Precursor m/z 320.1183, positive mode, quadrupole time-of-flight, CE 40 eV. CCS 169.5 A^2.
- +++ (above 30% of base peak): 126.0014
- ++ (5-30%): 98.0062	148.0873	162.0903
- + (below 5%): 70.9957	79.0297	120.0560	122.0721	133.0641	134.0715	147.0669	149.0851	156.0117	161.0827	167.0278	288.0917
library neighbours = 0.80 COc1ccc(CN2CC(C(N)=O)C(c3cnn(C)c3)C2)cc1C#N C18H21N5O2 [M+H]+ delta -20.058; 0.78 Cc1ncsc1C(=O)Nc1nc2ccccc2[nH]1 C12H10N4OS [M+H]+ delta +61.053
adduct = [M+H]+
neutral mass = 319.1103
formula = C14H17N5O2S
fragments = 148.0873 C8H10N3+, 126.0014 C5H4NOS+, 98.0062 C4H4NS+
smiles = COCc1ncsc1C(=O)N1CCN(c2cnccn2)CC1
